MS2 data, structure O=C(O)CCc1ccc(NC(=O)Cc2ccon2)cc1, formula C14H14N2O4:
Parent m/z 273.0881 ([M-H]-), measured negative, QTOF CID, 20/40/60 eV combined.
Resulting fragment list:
Intense (above 30% of base peak)	190.051; 273.089
Moderate (5-30%)	82.030; 146.061; 245.093
Faint (below 5%)	118.030; 218.082; 231.078
